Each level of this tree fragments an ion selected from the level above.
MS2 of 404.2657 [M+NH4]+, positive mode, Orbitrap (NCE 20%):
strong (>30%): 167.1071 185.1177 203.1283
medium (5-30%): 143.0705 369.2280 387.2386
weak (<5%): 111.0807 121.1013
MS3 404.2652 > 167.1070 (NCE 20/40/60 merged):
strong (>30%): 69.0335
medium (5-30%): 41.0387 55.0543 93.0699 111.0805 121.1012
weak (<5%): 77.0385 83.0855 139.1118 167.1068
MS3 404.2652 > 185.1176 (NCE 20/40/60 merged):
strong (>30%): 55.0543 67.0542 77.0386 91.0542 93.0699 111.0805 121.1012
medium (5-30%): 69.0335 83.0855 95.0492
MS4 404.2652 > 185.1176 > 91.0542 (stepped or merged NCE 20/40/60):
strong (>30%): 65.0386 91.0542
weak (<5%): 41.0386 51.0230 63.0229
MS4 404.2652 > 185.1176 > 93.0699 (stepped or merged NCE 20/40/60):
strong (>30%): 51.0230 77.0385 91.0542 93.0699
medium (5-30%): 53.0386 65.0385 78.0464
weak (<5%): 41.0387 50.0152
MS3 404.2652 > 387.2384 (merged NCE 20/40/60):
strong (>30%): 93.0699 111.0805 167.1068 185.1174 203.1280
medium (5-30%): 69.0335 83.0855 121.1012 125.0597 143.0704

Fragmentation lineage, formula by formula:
C20H38NO7+ -(C10H23NO5)-> C10H15O2+
C20H38NO7+ -(C10H21NO4)-> C10H17O3+ -(C3H10O3)-> C7H7+
C20H38NO7+ -(C10H21NO4)-> C10H17O3+ -(C3H8O3)-> C7H9+
C20H38NO7+ -(H3N)-> C20H35O7+
{"formula": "C20H34O7", "name": "2-[5-[2-[2-[5-(2-hydroxypropyl)oxolan-2-yl]propanoyloxy]propyl]oxolan-2-yl]propanoic acid", "smiles": "CC(O)CC1CCC(C(C)C(=O)OC(C)CC2CCC(C(C)C(=O)O)O2)O1"}
